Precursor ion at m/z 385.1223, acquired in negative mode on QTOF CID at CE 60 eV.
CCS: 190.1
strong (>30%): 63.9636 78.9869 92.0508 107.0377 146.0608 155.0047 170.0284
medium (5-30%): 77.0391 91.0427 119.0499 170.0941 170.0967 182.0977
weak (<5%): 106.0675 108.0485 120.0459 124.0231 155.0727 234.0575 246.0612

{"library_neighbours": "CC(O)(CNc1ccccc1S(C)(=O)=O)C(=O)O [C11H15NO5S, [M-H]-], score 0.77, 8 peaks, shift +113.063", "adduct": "[M-H]-", "formula": "C20H22N2O4S", "fragments": "170.0284 C7H8NO2S-; 155.0047 C6H5NO2S-; 146.0608 C9H8NO-; 119.0499 C8H7O-; 107.0377 C6H5NO-; 92.0508 C6H6N-; 78.9869 CH3O2S-; 63.9636 O2S-", "smiles": "CS(=O)(=O)c1ccccc1NC(=O)C1CCCN(C(=O)c2ccccc2)C1", "name": "1-benzoyl-N-(2-methanesulfonylphenyl)piperidine-3-carboxamide"}
